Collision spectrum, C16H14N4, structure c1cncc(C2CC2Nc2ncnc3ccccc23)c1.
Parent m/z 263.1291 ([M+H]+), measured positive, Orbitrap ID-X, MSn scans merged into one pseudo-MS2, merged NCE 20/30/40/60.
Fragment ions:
118.0650:100 263.1292:93 91.0541:48 146.0713:32 117.0571:29 246.1026:20 65.0385:19 129.0446:15 170.0712:13 158.0713:11 75.0228:6 92.0493:6 130.0399:5 130.0524:4 222.1030:4 120.0443:4
